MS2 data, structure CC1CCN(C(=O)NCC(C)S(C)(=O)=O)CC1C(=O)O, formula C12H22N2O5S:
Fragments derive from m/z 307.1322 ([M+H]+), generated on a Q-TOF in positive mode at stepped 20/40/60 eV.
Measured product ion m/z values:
mz = 142.0870 | rel = 100 | assignment = C7H12NO2+
mz = 138.0593 | rel = 87 | assignment = C4H12NO2S+
mz = 289.1224 | rel = 74 | assignment = C12H21N2O4S+
mz = 98.0972 | rel = 70 | assignment = C6H12N+
mz = 307.1331 | rel = 61 | assignment = C12H23N2O5S+
mz = 170.0822 | rel = 43 | assignment = C8H12NO3+
mz = 144.1025 | rel = 24 | assignment = C7H14NO2+
mz = 126.0921 | rel = 17 | assignment = C7H12NO+
mz = 209.1299 | rel = 17 | assignment = C11H17N2O2+
mz = 81.0705 | rel = 5 | assignment = C6H9+
mz = 261.1268 | rel = 4 | assignment = C11H21N2O3S+
mz = 108.0813 | rel = 3 | assignment = C7H10N+
mz = 81.0013 | rel = 2 | assignment = CH5O2S+
mz = 79.0550 | rel = 2 | assignment = C6H7+
mz = 82.0658 | rel = 2 | assignment = C5H8N+
mz = 96.0816 | rel = 2 | assignment = C6H10N+
